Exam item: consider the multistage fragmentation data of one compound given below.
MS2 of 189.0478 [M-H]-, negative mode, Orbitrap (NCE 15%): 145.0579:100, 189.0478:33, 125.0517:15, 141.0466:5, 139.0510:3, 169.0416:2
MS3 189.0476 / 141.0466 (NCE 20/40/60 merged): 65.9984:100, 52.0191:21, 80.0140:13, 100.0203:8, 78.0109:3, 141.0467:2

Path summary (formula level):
C7H7F2N2O2-, minus CHFO gives C6H6FN2O-
Best-fit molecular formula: C7H8F2N2O2. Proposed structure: Cc1nn(C)c(C(F)F)c1C(=O)O.
